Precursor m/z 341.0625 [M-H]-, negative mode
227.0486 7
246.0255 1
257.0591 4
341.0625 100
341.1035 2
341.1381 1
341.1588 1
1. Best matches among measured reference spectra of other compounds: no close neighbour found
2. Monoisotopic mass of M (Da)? 342.0708
3. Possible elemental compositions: C9H16ClF5N4S (-1.9 ppm), C14H18N2O4S2 (-3.0 ppm), C14H10N6O5 (-4.4 ppm); 53 CHNOPSFCl formulas within 5 ppm
4. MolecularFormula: C14H18N2O4S2
5. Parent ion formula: C14H17N2O4S2-
6. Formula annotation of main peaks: 257.0591 C10H13N2O4S-, 227.0486 C9H11N2O3S-
7. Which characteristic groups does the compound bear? sulfonamide; thiophene
8. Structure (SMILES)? Cc1noc(C)c1S(=O)(=O)NC1(c2cccs2)CCOCC1
9. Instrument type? Orbitrap ID-X
10. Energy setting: NCE 20%
